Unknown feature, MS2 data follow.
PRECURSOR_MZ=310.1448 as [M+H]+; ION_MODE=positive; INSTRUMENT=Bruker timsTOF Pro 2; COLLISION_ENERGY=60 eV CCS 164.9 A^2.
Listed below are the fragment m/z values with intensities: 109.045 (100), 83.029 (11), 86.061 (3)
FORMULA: C16H20FNO4
SMILES: CC(CCc1ccccc1F)C(=O)N1CCOC(C(=O)O)C1
